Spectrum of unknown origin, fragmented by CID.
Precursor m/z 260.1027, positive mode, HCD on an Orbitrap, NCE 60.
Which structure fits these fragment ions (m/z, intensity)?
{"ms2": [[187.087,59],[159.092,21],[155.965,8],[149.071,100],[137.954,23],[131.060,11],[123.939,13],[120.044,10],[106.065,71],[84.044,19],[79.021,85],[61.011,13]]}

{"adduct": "[M+H]+", "formula": "C13H13N3O3", "class": "Isoindolines", "name": "Lenalidomide", "smiles": "Nc1cccc2c1CN(C1CCC(=O)NC1=O)C2=O"}
